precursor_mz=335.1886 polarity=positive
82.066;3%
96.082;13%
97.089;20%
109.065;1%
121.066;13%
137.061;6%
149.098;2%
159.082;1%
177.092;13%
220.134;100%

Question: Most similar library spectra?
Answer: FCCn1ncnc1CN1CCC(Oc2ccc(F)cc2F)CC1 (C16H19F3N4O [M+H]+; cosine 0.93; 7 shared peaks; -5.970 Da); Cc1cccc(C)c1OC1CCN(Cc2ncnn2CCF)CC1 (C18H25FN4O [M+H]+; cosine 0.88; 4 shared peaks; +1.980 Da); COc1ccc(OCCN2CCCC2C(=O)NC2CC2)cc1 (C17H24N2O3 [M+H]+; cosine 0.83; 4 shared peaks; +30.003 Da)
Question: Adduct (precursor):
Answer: [M+H]+
Question: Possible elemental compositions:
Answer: C12H26F4N4S (-0.3 ppm), C10H23FN10S (+0.4 ppm), C17H23FN4O2 (+2.5 ppm), C15H28FN2O3P (-2.5 ppm), C15H22F4N4 (+9.8 ppm); 32 CHNOPSFCl formulas within 10 ppm
Question: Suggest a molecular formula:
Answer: C17H23FN4O2
Question: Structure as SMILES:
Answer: c1nc(CN2CCC(Oc3ccc(OC)cc3)CC2)n(CCF)n1
Question: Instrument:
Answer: Bruker timsTOF Pro 2
Question: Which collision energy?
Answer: 40 eV
Question: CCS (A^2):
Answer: 184.2
